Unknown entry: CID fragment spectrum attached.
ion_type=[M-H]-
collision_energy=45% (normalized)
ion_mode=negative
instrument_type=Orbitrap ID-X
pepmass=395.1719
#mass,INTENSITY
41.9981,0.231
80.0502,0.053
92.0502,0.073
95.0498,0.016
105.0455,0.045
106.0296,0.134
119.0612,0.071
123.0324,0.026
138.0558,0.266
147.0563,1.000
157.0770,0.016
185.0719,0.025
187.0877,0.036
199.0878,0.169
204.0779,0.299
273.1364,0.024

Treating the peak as [M-H]- leaves a neutral of 395.1719 + 1.0073 = 396.1792 Da.
Considering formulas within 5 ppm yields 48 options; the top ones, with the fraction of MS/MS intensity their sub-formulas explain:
C16H25ClN8O2 +0.7 ppm, 100%
C15H25N8O3P +1.1 ppm, 100%
C21H24N4O4 -1.5 ppm, 100%
Tied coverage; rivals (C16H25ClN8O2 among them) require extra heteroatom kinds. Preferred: C21H24N4O4, -1.5 ppm, RDBE 12.
Diagnostic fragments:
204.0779 C10H10N3O2-, loss of C11H13NO2
147.0563 C8H7N2O-, loss of C13H16N2O3
138.0558 C7H8NO2-, loss of C14H15N3O2
119.0612 C7H7N2-, loss of C14H16N2O4
106.0296 C6H4NO-, loss of C15H19N3O3
105.0455 C6H5N2-, loss of C15H18N2O4
92.0502 C6H6N-, loss of C15H17N3O4
80.0502 C5H6N-, loss of C16H17N3O4
41.9981 CNO-, loss of C20H23N3O3; cyanate
Parts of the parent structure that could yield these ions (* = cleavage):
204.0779 *N(C)C(=O)c1cc(-c2ccc(C)o2)n[nH]1
147.0563 *c1cc(-c2ccc(C)o2)n[nH]1
138.0558 *N(*)C(=O)c1cc(C)oc1C
Assigned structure Cc1ccc(-c2cc(C(=O)N(C)C3CCN(C(=O)c4cc(C)oc4C)C3)[nH]n2)o1; molecular formula C21H24N4O4.
